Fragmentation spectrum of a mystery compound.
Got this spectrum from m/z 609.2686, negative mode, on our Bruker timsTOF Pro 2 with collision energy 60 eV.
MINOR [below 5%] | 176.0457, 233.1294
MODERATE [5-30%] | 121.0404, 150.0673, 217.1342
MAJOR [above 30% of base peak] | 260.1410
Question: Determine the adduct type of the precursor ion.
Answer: [2M-H]-
Question: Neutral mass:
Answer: 305.1376
Question: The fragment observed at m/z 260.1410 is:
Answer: C14H18N3O2-
Question: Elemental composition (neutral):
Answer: C15H19N3O4
Question: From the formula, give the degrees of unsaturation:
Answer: 8
Question: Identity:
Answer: 2-{[(6-carbamoylpyridin-3-yl)methyl]carbamoyl}-2-cyclopentylacetic acid
Question: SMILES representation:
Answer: NC(=O)c1ccc(CNC(=O)C(C(=O)O)C2CCCC2)cn1
